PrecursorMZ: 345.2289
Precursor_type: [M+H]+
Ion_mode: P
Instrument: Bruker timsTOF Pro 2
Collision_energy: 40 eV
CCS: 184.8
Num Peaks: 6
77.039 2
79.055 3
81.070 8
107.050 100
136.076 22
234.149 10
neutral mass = 344.2212
precursor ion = C19H29N4O2+
fragments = 234.149 C14H20NO2+, 136.076 C8H10NO+, 107.050 C7H7O+, 81.070 C6H9+
diagnostic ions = 77.039 = phenyl
formula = C19H28N4O2
rdbe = 8
groups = phenol; alcohol; tertiary amine; benzene ring
smiles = CCc1nnc(CN(Cc2cccc(O)c2)C2CCC(O)CC2)n1C
